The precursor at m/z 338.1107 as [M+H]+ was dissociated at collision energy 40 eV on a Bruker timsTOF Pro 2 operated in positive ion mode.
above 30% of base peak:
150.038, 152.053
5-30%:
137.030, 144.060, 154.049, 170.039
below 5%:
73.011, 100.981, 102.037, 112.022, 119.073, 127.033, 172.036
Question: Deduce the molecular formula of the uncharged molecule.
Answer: C14H19N5OS2
Question: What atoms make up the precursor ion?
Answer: C14H20N5OS2+
Question: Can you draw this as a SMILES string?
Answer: CCCc1nnc(NC(=O)NC(c2ncc(C)s2)C2CC2)s1
